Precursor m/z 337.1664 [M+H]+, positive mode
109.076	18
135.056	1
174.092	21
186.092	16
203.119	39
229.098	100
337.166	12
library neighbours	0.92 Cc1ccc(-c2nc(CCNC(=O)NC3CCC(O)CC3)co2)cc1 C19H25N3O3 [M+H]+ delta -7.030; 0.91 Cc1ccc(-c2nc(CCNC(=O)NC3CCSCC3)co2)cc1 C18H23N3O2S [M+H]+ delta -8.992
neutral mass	336.1586
formula	C19H20N4O2
fragments	229.098 C13H13N2O2+; 203.119 C12H15N2O+; 186.092 C12H12NO+; 174.092 C11H12NO+; 109.076 C6H9N2+
groups	urea; benzene ring; pyridine
smiles	Cc1ccc(-c2nc(CCNC(=O)NCc3cccnc3)co2)cc1
instrument	Bruker timsTOF Pro 2
collision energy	20 eV
ccs	177.9
